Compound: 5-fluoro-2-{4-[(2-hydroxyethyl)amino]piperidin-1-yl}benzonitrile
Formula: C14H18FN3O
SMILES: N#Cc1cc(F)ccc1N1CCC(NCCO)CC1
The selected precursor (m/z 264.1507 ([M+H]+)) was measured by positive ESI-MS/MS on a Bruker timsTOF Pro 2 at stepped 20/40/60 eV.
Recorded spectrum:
strong (>30%): 203.099 264.151
medium (5-30%): 147.036 149.052 175.069 185.064 186.071 187.070
weak (<5%): 120.025 122.041 124.057 134.041 135.048 148.035 148.056 161.057 174.067 201.083
CCS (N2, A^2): 156.6
